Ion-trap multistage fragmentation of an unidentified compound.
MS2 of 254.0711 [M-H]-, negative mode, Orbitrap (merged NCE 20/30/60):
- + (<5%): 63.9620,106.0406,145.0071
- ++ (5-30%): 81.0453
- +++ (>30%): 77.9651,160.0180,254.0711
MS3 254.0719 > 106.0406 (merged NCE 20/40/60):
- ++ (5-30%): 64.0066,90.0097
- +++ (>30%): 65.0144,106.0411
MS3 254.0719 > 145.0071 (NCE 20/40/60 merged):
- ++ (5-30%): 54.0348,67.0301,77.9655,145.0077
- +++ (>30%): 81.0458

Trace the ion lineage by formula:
C9H12N5O2S- -(C5H7N3)-> C4H5N2O2S-
formula: C9H13N5O2S
smiles: N(Cc1cn[nH]c1C)S(=O)(=O)c1cn(C)cn1
